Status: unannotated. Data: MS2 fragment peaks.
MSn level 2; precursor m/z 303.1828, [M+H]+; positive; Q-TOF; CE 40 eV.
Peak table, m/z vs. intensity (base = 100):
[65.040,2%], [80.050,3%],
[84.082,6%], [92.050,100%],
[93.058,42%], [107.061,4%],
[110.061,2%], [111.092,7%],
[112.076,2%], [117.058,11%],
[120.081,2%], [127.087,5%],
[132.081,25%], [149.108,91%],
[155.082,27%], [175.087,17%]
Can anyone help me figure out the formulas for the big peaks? 155.082 C7H11N2O2+, 149.108 C9H13N2+, 132.081 C9H10N+, 93.058 C6H7N+, 92.050 C6H6N+. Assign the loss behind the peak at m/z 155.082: C9H12N2. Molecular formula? C16H22N4O2. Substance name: 3-cyclopropyl-1-(2-oxoazepan-3-yl)-3-[(pyridin-2-yl)methyl]urea. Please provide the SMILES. O=C1NCCCCC1NC(=O)N(Cc1ccccn1)C1CC1.
